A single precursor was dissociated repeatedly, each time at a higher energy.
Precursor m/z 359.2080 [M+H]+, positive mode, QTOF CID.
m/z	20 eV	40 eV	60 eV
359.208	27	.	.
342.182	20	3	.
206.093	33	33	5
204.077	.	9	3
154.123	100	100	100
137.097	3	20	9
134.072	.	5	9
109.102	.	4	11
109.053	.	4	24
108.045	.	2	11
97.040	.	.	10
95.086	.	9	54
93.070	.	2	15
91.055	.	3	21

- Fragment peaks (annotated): 342.182 C19H24N3O3+; 206.093 C10H12N3O2+; 154.123 C9H16NO+; 137.097 C9H13O+; 109.102 C8H13+; 108.045 C6H6NO+; 97.040 C4H5N2O+; 95.086 C7H11+
- Empirical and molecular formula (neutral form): C19H26N4O3
- Write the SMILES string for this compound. Cc1nc(COc2ccc(NC(=O)CC3(CN)CCCCC3)cc2)no1
